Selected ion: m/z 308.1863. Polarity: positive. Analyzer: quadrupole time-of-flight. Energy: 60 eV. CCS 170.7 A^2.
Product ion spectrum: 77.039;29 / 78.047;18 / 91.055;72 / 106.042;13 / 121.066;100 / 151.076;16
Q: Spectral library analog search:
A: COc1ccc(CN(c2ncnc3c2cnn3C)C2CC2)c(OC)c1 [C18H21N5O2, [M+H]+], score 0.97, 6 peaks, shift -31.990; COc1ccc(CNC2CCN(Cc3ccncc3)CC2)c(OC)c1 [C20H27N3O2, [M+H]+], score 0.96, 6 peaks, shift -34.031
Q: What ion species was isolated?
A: [M+H]+
Q: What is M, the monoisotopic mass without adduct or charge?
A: 307.1784
Q: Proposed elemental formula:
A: C17H25NO4
Q: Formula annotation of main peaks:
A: 121.066 C8H9O+, 91.055 C7H7+, 77.039 C6H5+
Q: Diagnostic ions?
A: 121.066 = methoxybenzyl, 91.055 = benzyl/tropylium, 77.039 = phenyl
Q: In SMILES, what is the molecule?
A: O(C)c1cc(OC)ccc1CN(C)C(=O)C1CCCOC1C
